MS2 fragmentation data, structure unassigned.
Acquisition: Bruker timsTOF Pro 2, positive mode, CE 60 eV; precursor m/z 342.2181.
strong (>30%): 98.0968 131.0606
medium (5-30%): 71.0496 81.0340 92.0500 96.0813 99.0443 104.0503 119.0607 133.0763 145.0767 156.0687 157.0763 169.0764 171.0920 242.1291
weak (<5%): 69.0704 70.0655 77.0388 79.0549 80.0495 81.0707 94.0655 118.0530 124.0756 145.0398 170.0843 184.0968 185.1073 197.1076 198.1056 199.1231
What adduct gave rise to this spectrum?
[M+H]+
Top-ranked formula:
C20H27N3O2
Structure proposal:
CCOC1CC(C(=O)N2CCCC(Cn3cnc4ccccc43)C2)C1
Name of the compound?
1-{[1-(3-ethoxycyclobutanecarbonyl)piperidin-3-yl]methyl}-1H-1,3-benzodiazole
